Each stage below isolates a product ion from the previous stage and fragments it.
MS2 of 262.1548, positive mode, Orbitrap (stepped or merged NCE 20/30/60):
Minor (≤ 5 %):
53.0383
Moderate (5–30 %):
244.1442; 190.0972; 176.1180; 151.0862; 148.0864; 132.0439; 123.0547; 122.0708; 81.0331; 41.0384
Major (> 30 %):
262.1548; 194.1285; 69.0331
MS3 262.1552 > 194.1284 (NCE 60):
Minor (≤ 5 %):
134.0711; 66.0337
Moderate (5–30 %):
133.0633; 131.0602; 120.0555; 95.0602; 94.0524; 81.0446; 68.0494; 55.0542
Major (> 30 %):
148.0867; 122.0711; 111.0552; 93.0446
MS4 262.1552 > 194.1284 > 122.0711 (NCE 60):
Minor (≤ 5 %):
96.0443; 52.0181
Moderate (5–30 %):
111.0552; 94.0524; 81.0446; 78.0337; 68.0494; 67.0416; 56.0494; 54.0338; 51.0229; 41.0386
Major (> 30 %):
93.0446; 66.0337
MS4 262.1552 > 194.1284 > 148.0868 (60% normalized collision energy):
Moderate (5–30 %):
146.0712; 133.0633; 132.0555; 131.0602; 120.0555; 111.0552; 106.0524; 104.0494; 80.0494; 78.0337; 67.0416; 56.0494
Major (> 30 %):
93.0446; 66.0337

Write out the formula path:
C14H20N3O2+ -(C4H4O)-> C10H16N3O+ -(C4H8O)-> C6H8N3+
C14H20N3O2+ -(C4H4O)-> C10H16N3O+ -(C2H6O)-> C8H10N3+
Adduct: [M+H]+
Formula: C14H19N3O2
Smiles: c1ccnc(N2CCC(O)CC2)c1NC(=O)C1CC1
